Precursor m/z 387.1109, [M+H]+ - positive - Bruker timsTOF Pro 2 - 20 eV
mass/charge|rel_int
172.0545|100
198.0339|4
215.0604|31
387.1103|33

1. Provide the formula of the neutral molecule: C16H17F3N4O2S
2. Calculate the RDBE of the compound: 9
3. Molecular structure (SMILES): c1(C(C)NC(=O)Nc2nnc(C3CCCO3)s2)cccc(C(F)(F)F)c1
